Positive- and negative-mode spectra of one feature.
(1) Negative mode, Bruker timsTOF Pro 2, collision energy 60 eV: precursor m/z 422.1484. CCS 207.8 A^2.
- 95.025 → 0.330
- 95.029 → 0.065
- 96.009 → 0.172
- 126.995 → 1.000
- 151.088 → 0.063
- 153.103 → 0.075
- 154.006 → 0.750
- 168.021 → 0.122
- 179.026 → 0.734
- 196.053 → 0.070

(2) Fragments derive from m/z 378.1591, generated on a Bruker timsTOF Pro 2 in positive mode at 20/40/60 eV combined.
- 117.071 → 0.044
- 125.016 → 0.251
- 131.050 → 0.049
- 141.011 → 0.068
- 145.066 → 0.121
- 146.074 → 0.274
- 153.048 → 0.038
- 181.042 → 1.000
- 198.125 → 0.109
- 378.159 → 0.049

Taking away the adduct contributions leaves 377.1502 from 422.1484 as [M+HCOO]-; 377.1518 from 378.1591 as [M+H]+.
formula: C19H24ClN3O3
fragments: from the [M+HCOO]- precursor, 179.026 C10H8ClO-; 154.006 C7H5ClNO-; 153.103 C8H13N2O-; 126.995 C6H4ClO-; 95.025 C4H3N2O-
smiles: CC(C)(C)c1noc(CCC(=O)NC2CCCOc3cc(Cl)ccc32)n1
